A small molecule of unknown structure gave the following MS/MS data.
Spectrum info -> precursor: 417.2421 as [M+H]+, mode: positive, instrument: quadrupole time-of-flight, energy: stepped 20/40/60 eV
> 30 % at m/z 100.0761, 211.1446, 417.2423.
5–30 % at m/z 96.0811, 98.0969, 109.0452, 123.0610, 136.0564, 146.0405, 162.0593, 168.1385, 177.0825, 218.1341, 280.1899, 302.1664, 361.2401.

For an [M+H]+ ion, the uncharged species has mass 417.2421 - 1.0073 = 416.2348 Da.
Of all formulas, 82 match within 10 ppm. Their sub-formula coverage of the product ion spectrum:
C18H30F2N6O3 +0.2 ppm, 92%
C20H36N2O5S +0.8 ppm, 87%
C19H34FN4O3P -1.0 ppm, 92%
C21H29FN6O2 +2.9 ppm, 97%
Preferred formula C21H29FN6O2 -- +2.9 ppm, RDBE 10, strongest fragment support.
Fragment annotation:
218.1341 C14H17FN+, loss of C7H13N5O2
211.1446 C11H19N2O2+, loss of C10H11FN4
146.0405 C9H5FN+, loss of C12H25N5O2
109.0452 C7H6F+, loss of C14H24N6O2; fluorobenzyl
100.0761 C5H10NO+, loss of C16H20FN5O; methylene-morpholinium
98.0969 C6H12N+, loss of C15H18FN5O2
96.0811 C6H10N+, loss of C15H20FN5O2
Observed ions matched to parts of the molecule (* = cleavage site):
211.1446 *C(=O)N1CCC(CN2CCOCC2)CC1
109.0452 *Cc1ccc(F)cc1
100.0761 *CN1CCOCC1
98.0969 *CC1CCN(*)CC1
So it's Cc1nnnn1C(Cc1ccc(F)cc1)C(=O)N1CCC(CN2CCOCC2)CC1, which fits C21H29FN6O2.
